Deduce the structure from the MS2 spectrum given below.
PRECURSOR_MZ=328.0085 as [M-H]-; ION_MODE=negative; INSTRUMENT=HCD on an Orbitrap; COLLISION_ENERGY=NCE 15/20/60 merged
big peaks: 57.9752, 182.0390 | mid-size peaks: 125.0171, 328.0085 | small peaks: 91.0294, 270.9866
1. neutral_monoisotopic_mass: 329.0156
2. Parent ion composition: C13H12Cl2N3OS-
3. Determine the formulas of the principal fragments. 182.0390 C7H8N3OS-; 57.9752 CNS-
4. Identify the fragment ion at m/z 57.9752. CNS-
5. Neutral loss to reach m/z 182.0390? C6H4Cl2
6. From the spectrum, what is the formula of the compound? C13H13Cl2N3OS
7. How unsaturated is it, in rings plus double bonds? 8
8. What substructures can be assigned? amide, benzene ring, aryl chloride
9. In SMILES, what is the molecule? N1C(=S)NC(C)=C(C(=O)NC)C1c1ccc(Cl)cc1Cl
